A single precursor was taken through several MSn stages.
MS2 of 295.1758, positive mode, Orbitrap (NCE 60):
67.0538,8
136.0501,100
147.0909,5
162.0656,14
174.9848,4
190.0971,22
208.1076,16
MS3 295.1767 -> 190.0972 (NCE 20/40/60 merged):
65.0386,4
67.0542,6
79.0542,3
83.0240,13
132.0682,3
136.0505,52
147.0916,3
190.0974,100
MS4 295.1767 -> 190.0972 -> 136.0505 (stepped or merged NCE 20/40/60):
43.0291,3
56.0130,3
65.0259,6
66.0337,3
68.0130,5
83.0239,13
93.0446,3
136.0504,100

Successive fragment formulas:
C14H23N4O3+ -(C4H11NO2)-> C10H12N3O+ -(C4H6)-> C6H6N3O+
Ionization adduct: [M+H]+. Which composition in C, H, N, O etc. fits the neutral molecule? C14H22N4O3. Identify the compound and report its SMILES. c1c(C2CCCOC2)nn(C)c1NC(=O)N1CCCCO1. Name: N-[1-methyl-3-(oxan-3-yl)-1H-pyrazol-5-yl]-1,2-oxazinane-2-carboxamide.
